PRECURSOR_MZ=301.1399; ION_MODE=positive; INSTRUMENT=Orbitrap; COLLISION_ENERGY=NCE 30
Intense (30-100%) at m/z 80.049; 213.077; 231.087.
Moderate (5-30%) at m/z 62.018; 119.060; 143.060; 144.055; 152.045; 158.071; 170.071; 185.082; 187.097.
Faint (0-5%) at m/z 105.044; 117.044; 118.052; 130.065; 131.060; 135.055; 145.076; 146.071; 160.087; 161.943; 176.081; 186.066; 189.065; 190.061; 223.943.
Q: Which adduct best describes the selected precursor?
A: [M+H]+
Q: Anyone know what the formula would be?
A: C14H16N6O2
Q: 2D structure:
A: CC1=C(C(=O)OC(C)C)C(c2cccnc2)n2nnnc2N1
Q: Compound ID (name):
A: isopropyl 5-methyl-7-(3-pyridinyl)-4,7-dihydrotetraazolo[1,5-a]pyrimidine-6-carboxylate
